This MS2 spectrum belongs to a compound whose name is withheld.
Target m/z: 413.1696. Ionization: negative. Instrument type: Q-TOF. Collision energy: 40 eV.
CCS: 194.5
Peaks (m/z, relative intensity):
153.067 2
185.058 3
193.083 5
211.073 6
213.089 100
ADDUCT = [M+HCOO]-
NEUTRAL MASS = 368.1712
PRECURSOR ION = C20H24F3N2O4-
FRAGMENTS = 213.089 C12H12F3-, 193.083 C12H11F2-, 185.058 C10H8F3-
FORMULA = C19H23F3N2O2
RDBE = 8
GROUPS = amide, benzene ring, trifluoromethyl
SMILES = O=C(NCCNC(=O)C1(c2cccc(C(F)(F)F)c2)CCCC1)C1CC1
NAME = N-[2-(cyclopropylformamido)ethyl]-1-[3-(trifluoromethyl)phenyl]cyclopentane-1-carboxamide
